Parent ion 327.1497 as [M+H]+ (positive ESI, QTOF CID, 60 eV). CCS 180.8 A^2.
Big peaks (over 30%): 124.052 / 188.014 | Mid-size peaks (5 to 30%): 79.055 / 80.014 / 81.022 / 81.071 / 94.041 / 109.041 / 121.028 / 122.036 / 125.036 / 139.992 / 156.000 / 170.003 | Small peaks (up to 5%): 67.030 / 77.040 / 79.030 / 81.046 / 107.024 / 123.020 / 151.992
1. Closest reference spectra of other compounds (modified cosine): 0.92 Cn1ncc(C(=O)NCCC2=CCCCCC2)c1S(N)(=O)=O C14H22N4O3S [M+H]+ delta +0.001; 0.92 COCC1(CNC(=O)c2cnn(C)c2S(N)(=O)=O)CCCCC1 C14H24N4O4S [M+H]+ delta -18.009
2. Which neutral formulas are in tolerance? C14H22N4O3S (+3.6 ppm), C13H24ClFN2O4 (+4.8 ppm), C11H18N8O4 (-8.2 ppm), C19H22N2OS (-8.8 ppm); 42 CHNOPSFCl formulas within 10 ppm
3. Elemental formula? C14H22N4O3S
4. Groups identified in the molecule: amide, sulfonamide, pyrazole
5. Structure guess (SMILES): Cn1ncc(C(=O)NC2CC2C2CCCCC2)c1S(N)(=O)=O
6. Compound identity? N-[(1R,2S)-2-cyclohexylcyclopropyl]-1-methyl-5-sulfamoyl-1H-pyrazole-4-carboxamide
